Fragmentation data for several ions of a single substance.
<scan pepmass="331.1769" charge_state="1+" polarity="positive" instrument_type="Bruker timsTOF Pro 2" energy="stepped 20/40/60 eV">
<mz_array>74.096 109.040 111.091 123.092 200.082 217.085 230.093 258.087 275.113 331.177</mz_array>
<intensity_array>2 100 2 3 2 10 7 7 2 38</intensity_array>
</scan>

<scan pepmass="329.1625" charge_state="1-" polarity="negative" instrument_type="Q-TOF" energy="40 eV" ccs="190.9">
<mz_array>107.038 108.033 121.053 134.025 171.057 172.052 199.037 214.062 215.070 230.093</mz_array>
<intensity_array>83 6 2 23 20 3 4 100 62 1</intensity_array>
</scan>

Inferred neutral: 330.1696 from 331.1769 as [M+H]+; 330.1698 from 329.1625 as [M-H]-
From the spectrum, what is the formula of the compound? C17H22N4O3. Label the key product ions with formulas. from the [M-H]- precursor, 214.062 C11H8N3O2-, 171.057 C10H7N2O-, 134.025 C7H4NO2-, 108.033 C5H4N2O-. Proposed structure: CC(C)CNC(=O)COc1ccc(NC(=O)c2cnn(C)c2)cc1. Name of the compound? 1-methyl-N-(4-{[(2-methylpropyl)carbamoyl]methoxy}phenyl)-1H-pyrazole-4-carboxamide.
